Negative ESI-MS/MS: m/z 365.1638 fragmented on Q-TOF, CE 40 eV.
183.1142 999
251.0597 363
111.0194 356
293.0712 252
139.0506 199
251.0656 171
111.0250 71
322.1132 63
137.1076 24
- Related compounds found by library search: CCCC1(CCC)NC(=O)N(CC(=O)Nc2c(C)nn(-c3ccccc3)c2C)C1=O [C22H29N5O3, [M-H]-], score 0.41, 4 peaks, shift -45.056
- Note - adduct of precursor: [M-H]-
- What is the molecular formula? C17H26N4O3S
- Top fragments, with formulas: 293.0712 C12H13N4O3S-, 251.0597 C10H11N4O2S-, 183.1142 C9H15N2O2-
- Unsaturation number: 7
- Groups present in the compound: amide, imide, urea, thiazole
- Please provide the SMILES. N1(Cc2csc(N(CC)C(C)=O)n2)C(=O)NC(CCC)(CCC)C1=O
